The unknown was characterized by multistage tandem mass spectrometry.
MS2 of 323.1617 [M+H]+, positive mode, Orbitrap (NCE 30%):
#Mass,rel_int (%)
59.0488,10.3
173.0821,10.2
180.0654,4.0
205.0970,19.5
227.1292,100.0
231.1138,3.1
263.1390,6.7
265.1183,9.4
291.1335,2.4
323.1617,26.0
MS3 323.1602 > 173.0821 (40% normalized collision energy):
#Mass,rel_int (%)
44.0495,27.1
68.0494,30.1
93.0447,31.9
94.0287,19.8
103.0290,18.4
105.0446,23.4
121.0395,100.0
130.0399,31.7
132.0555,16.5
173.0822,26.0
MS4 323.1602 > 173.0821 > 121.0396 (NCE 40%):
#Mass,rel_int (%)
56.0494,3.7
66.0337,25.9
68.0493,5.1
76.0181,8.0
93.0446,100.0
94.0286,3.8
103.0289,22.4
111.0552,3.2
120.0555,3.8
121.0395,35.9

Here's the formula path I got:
C17H19N6O+ -(C8H10N2O)-> C9H9N4+
1. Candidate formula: C17H18N6O
2. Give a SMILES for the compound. c1cnc(OCC2CCCN(c3ncnc4ncccc34)C2)nc1
